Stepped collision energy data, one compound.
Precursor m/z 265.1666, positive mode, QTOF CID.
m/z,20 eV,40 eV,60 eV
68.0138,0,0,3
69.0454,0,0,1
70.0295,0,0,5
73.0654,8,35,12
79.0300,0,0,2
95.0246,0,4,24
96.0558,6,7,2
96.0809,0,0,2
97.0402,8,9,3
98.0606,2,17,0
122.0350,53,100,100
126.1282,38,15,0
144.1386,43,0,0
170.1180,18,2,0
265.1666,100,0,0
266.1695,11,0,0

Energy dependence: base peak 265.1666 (C13H21N4O2+) at low CE -> 122.0350 (C5H4N3O+) at high CE.
Q: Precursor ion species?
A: [M+H]+
Q: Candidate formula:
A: C13H20N4O2
Q: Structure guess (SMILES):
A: CC1(C)CN(C(=O)Nc2ccncn2)CC(C)(C)O1
